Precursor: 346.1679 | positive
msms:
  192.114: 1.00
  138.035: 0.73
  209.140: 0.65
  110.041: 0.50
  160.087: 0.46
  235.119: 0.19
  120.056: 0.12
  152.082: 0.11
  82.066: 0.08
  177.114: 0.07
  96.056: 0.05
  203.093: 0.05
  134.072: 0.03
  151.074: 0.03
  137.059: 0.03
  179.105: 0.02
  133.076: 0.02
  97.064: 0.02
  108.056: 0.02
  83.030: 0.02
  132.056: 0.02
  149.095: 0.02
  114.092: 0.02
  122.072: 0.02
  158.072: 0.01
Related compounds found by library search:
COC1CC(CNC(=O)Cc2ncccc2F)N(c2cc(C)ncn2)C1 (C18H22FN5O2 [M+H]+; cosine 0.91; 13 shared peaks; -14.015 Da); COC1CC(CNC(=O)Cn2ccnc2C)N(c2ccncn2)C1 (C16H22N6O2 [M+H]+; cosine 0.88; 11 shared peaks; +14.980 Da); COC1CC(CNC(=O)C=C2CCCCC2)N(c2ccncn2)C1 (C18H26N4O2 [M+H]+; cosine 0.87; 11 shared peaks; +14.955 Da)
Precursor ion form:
[M+H]+
Formula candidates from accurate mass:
C17H20FN5O2 (+1.5 ppm), C9H27N7O3S2 (-3.1 ppm), C12H20F5N5O (+5.3 ppm), C12H18F3N9 (-9.0 ppm), C15H28N3O2PS (-9.7 ppm); 49 CHNOPSFCl formulas within 10 ppm
Elemental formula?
C17H20FN5O2
What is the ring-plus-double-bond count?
10
Please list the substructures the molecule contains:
amide; methoxy; pyridine; pyrrolidine; pyrimidine; aryl fluoride
In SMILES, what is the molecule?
COC1CC(CNC(=O)Cc2ncccc2F)N(c2ccncn2)C1
MS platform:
Bruker timsTOF Pro 2
CE:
40 eV
Collision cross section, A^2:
180.5
